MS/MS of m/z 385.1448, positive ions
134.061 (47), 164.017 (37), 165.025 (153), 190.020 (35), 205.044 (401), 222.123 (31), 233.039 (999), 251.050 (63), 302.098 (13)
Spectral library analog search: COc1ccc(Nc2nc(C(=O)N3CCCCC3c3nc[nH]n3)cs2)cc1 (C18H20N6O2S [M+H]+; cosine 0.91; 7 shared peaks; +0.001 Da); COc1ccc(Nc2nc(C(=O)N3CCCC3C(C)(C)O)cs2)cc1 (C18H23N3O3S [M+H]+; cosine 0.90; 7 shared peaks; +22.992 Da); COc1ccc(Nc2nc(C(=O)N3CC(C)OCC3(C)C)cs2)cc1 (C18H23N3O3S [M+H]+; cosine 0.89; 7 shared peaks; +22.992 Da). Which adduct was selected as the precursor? [M+H]+. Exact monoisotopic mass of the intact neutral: 384.1368. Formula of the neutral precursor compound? C18H20N6O2S. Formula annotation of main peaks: 233.039 C11H9N2O2S+; 205.044 C10H9N2OS+; 190.020 C7H4N5S+; 164.017 C8H6NOS+. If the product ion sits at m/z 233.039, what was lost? C7H12N4. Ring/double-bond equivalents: 12. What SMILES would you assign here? COc1ccc(Nc2nc(C(=O)N3CCCC3c3nncn3C)cs2)cc1. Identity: N-(4-methoxyphenyl)-4-[2-(4-methyl-4H-1,2,4-triazol-3-yl)pyrrolidine-1-carbonyl]-1,3-thiazol-2-amine. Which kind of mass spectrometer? Bruker timsTOF Pro 2. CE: 40 eV. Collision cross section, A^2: 262.2.
